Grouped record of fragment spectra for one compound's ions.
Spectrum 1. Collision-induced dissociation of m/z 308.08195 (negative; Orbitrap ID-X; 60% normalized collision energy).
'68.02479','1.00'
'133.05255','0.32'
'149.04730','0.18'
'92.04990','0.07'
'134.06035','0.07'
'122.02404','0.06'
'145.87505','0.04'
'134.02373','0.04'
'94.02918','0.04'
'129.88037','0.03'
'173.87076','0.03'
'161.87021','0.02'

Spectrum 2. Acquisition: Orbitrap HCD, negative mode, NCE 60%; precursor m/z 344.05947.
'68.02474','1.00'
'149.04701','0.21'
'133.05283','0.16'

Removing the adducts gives 309.0892 from 308.08195 as [M-H]-, 309.0901 from 344.05947 as [M+Cl]-.
Q: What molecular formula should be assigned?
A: C12H15N5O3S
Q: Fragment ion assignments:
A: from the [M-H]- precursor, 92.04990 C6H6N-; 68.02479 C2H2N3-
Q: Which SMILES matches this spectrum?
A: CC(=O)Nc1ccc(S(=O)(=O)NCCn2cncn2)cc1
